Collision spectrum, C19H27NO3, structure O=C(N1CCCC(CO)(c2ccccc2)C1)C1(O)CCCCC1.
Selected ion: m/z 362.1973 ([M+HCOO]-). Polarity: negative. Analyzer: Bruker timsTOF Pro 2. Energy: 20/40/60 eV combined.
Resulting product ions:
286.1812	100	C18H24NO2-
316.1913	75	C19H26NO3-
131.0847	13	C10H11-
97.0651	9	C6H9O-
142.0872	7	C7H12NO2-
160.1112	7	C11H14N-
95.0498	4	C6H7O-
CCS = 186.2
